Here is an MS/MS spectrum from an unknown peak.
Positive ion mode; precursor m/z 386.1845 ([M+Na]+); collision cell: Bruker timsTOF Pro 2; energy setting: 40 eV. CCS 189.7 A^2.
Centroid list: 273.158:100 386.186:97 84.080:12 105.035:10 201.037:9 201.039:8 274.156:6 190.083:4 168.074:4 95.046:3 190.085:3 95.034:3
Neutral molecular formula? C19H26FN3O3. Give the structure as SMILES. C1(Oc2ncccc2F)CCCN(C(=O)CNC(=O)CC2CCCC2)C1. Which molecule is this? 2-cyclopentyl-N-(2-{3-[(3-fluoropyridin-2-yl)oxy]piperidin-1-yl}-2-oxoethyl)acetamide.
